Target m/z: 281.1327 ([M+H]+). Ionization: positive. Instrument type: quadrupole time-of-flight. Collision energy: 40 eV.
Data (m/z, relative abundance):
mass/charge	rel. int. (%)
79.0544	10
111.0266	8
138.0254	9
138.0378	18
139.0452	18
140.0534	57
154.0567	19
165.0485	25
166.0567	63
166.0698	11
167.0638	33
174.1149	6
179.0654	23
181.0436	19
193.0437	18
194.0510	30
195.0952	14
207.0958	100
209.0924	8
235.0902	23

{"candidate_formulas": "C11H21FN2O3S (-1.0 ppm), C14H20N2O2S (+3.1 ppm), C13H25ClO2S (-3.4 ppm), C13H22ClFO3 (+4.5 ppm); 24 CHNOPSFCl formulas within 10 ppm", "formula": "C14H20N2O2S", "precursor_ion": "C14H21N2O2S+", "fragments": "207.0958 C11H15N2S+; 166.0567 C8H10N2S+; 140.0534 C7H10NS+", "smiles": "C=CCN(C(=O)COCC)c1nc2c(s1)CCCC2"}
